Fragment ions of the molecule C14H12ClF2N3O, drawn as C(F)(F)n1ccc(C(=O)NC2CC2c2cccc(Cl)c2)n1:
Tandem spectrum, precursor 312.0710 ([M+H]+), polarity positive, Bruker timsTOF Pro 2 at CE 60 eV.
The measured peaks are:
• 145.022 / 162
• 125.016 / 29
• 116.062 / 203 C4H7FN3+
• 115.055 / 242 C9H7+
• 95.025 / 999 C4H3N2O+
• 89.040 / 20
